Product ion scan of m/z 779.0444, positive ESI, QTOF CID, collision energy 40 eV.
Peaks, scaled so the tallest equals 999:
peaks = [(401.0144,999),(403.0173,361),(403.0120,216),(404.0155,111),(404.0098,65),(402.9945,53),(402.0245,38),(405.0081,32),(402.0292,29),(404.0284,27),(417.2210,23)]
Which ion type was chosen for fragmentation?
[2M+Na]+
Formula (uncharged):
C17H15ClN2O2S2
What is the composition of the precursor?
C34H30Cl2N4NaO4S4+
